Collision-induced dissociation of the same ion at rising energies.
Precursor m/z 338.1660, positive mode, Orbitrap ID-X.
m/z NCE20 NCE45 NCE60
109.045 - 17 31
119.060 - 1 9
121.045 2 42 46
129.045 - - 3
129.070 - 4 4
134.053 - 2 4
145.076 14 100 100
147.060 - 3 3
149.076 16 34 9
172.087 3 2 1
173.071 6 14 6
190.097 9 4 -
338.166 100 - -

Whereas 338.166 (C20H21FN3O+) is the most intense fragment under gentle conditions, 145.076 (C9H9N2+) prevails under harsh ones.
adduct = [M+H]+
formula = C20H20FN3O
smiles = c1cc(C2(CNC(=O)Cc3cnc4c(C)cccn34)CC2)ccc1F
